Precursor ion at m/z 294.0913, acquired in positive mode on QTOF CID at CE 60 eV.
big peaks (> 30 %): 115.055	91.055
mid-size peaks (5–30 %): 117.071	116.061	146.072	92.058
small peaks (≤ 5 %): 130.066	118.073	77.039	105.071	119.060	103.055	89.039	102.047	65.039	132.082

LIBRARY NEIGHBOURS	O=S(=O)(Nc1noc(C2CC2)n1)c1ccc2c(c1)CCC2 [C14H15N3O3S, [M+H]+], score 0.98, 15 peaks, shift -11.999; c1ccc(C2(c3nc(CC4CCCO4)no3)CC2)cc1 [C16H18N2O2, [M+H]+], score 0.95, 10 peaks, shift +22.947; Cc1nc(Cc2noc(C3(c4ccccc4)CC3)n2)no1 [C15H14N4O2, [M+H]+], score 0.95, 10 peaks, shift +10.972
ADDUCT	[M+H]+
CANDIDATE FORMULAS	C8H18F3N3OS2 (-1.1 ppm), C13H15N3O3S (+2.1 ppm), C8H10F3N7O2 (-2.7 ppm), C10H13F6NO2 (-3.5 ppm), C8H16ClN7OS (+5.0 ppm); 42 CHNOPSFCl formulas within 10 ppm
FORMULA	C13H15N3O3S
FRAGMENTS	117.071 C9H9+; 115.055 C9H7+; 91.055 C7H7+
DIAGNOSTIC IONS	91.055 = benzyl/tropylium; 77.039 = phenyl
GROUPS	sulfonamide; benzene ring
SMILES	c1(CC)nc(NS(=O)(=O)c2ccc3c(c2)CCC3)no1
